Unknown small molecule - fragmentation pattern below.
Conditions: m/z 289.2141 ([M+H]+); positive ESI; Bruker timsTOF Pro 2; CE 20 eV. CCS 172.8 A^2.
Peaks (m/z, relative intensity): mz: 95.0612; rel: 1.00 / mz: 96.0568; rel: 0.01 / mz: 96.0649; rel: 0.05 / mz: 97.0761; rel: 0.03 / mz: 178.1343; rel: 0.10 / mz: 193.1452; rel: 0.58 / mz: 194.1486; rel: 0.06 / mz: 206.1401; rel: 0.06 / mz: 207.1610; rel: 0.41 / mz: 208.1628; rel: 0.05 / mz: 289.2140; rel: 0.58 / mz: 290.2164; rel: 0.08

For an [M+H]+ ion, the uncharged species has mass 289.2141 - 1.0073 = 288.2068 Da.
Mass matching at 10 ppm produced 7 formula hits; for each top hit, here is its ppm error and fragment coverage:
C17H27F3 +1.2 ppm, 2%
C15H24N6 +2.0 ppm, 49%
C14H28N2O4 +6.6 ppm, 2%
m/z 193.1452 is explained by C15H24N6 as C10H17N4+; no subformula of C17H27F3 matches it.
Chosen: C15H24N6. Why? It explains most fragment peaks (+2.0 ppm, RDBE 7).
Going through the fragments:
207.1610 C11H19N4+, loss of C4H6N2
193.1452 C10H17N4+, loss of C5H8N2
178.1343 C10H16N3+, loss of C5H9N3
97.0761 C5H9N2+, loss of C10H16N4
95.0612 C5H7N2+, loss of C10H18N4
Which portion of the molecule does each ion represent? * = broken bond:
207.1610 *CN1CCCCC1c1n[nH]c(C(C)C)n1
193.1452 *N1CCCCC1c1n[nH]c(C(C)C)n1
178.1343 *C1CCCCN1Cc1cncn1C
97.0761 *Cc1cncn1C
Assigned: 1-[(1-methyl-1H-imidazol-5-yl)methyl]-2-[5-(propan-2-yl)-1H-1,2,4-triazol-3-yl]piperidine / C15H24N6 / CC(C)c1nc(C2CCCCN2Cc2cncn2C)n[nH]1
Can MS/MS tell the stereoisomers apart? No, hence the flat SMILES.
